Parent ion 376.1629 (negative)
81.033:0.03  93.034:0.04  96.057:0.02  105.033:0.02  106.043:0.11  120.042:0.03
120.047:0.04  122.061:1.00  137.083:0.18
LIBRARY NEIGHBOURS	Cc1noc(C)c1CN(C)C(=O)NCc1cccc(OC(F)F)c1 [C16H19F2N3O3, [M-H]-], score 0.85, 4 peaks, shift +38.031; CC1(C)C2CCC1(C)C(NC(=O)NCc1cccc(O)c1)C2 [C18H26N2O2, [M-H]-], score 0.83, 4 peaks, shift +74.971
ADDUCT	[M+HCOO]-
NEUTRAL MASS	331.1644
FORMULA	C16H21N5O3
FRAGMENTS	137.083 C6H9N4-; 122.061 C7H8NO-; 120.047 C7H6NO-; 106.043 C5H4N3-; 93.034 C6H5O-; 81.033 C5H5O-
RDBE	9
SMILES	O=C(NCc1ccccc1OCCO)NC1CCc2ncnn2C1
INSTRUMENT	Bruker timsTOF Pro 2
COLLISION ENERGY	60 eV
CCS	256.9
